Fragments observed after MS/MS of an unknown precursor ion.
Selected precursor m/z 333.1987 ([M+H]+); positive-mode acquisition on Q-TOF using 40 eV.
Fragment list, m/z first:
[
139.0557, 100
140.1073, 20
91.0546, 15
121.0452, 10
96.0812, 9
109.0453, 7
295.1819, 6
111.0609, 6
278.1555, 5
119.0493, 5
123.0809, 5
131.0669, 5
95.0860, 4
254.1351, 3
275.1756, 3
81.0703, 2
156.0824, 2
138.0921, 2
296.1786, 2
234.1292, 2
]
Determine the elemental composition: C16H26F2N2O3. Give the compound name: 2-{1-[2,2-difluoro-2-(1-hydroxycyclohexyl)acetyl]azepan-4-yl}acetamide. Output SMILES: NC(=O)CC1CCCN(C(=O)C(F)(F)C2(O)CCCCC2)CC1.
